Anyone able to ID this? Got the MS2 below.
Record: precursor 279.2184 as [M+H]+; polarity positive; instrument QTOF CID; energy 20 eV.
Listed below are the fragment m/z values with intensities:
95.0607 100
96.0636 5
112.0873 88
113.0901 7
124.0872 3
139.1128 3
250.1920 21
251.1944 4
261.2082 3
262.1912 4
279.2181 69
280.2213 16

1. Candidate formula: C15H26N4O
2. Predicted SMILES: NCC(C(=O)NCc1cn(C)cn1)C1CCCCCC1
